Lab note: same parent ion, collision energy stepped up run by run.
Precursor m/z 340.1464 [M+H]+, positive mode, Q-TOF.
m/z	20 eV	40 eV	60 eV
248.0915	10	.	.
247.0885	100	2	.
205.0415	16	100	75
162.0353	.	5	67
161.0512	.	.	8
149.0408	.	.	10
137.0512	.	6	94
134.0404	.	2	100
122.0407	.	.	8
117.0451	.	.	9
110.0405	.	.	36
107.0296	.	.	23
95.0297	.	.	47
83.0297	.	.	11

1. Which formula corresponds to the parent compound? C19H18FN3O2
2. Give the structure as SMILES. CC(C)n1[nH]c(-c2ccc(F)cc2)c(C(=O)Nc2ccccc2)c1=O
